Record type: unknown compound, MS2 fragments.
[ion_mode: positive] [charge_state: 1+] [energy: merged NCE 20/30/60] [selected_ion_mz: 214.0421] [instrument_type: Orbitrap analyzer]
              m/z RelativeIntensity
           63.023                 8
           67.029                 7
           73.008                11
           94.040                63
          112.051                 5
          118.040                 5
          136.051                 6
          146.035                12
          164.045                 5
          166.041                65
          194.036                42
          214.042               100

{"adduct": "[M+H]+", "formula": "C8H5F2N3O2", "smiles": "O=C(O)c1cnc2ccnn2c1C(F)F", "name": "7-(difluoromethyl)pyrazolo[1,5-a]pyrimidine-6-carboxylic acid"}
